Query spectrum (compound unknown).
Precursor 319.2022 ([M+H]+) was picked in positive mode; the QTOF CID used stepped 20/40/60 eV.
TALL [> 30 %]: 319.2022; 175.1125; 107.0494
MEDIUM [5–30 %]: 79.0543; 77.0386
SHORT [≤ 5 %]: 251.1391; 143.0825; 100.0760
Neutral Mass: 318.1943
Precursor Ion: C18H27N2O3+
Fragments: 175.1125 C12H15O+, 107.0494 C7H7O+, 79.0543 C6H7+, 77.0386 C6H5+
Diagnostic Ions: 77.0386 = phenyl
Formula: C18H26N2O3
Rdbe: 7
Groups: amide; tertiary amine; benzene ring; morpholine
Smiles: C1C(C)OC(C(N)=O)CN1Cc1cccc(OC2CCCC2)c1
